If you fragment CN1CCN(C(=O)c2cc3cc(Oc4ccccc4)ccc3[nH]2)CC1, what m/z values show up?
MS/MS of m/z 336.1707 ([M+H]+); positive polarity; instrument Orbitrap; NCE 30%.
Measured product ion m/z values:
m/e | RelativeIntensity | assignment
99.0910 | 35 | 
101.1066 | 999 | 
127.0859 | 125 | 
236.0707 | 582 | C15H10NO2+
336.1713 | 28 | C20H22N3O2+
